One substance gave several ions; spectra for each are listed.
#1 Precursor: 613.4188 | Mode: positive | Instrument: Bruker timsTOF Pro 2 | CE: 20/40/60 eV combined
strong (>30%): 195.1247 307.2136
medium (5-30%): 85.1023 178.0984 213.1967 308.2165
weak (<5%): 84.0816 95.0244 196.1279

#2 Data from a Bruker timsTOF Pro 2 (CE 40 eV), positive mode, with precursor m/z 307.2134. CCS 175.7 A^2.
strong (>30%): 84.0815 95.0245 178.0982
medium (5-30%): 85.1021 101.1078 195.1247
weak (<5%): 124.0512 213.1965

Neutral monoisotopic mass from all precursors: 306.2058 from 613.4188 as [2M+H]+, 306.2061 from 307.2134 as [M+H]+.
{"formula": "C16H26N4O2", "fragments": "from the [M+H]+ precursor, 178.0982 C9H12N3O+; 101.1078 C5H13N2+; 95.0245 C4H3N2O+; 85.1021 C6H13+; 84.0815 C5H10N+", "smiles": "CC(C(=O)NC1CCN(C(=O)c2cn[nH]c2)CC1)C(C)(C)C"}
